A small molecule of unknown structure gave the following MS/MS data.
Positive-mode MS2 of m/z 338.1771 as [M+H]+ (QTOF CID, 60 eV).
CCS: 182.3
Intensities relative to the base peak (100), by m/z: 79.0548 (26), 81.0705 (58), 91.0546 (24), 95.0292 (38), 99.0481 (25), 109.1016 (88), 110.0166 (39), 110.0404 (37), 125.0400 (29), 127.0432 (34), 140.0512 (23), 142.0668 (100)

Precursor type [M+H]+; M(neutral) = 338.1771 - 1.0073 = 337.1698 Da.
Mass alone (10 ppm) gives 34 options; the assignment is C18H24FNO4, error +2.6 ppm, RDBE 7.
Fragment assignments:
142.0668 C7H9FNO+, loss of C11H16O3
110.0166 C6H3FO+, loss of C12H22NO3
109.1016 C8H13+, loss of C10H12FNO4
95.0292 C6H4F+, loss of C12H21NO4
81.0705 C6H9+, loss of C12H16FNO4
So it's COc1cc(F)cc(NC(=O)C(C)(CC(=O)O)C2CCCCC2)c1, which fits C18H24FNO4.
